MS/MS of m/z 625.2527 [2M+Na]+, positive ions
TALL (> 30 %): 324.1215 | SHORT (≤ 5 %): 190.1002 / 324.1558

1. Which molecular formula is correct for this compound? C17H19NO4
2. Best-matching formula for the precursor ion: C34H38N2NaO8+
3. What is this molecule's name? 5-(3-methoxyphenyl)-1-(3-methylfuran-2-carbonyl)pyrrolidin-3-ol
4. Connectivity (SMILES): COc1cccc(C2CC(O)CN2C(=O)c2occc2C)c1
5. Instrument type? Bruker timsTOF Pro 2
6. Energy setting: 40 eV
7. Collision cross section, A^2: 237.3
